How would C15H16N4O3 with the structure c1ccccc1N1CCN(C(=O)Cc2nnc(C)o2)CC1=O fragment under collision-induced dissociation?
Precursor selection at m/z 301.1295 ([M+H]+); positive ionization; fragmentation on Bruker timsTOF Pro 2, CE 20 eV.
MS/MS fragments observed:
Product m/z|I
125.035|43
137.036|28
149.107|49
168.077|23
177.103|183
214.097|58
229.097|26
242.093|999
259.119|132
301.129|97
Collision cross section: 165.2
